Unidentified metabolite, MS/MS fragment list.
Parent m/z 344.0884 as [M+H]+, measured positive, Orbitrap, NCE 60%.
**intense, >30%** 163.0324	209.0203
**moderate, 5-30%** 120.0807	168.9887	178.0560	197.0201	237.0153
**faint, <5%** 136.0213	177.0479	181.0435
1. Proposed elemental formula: C17H17N3OS2
2. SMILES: Cc1ccccc1NC(=O)CSc1ncnc2sc(C)c(C)c12
